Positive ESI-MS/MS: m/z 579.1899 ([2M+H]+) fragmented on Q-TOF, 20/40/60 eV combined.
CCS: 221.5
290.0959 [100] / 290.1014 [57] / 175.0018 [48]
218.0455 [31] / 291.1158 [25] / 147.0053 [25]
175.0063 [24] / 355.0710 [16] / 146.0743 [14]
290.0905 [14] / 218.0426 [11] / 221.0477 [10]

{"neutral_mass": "289.0926", "formula": "C13H14F3NO3", "fragments": "218.0426 C9H7F3NO2+, 147.0053 C6H2F3O+", "smiles": "CC1CCOCCN1C(=O)c1cc(F)c(F)c(O)c1F"}
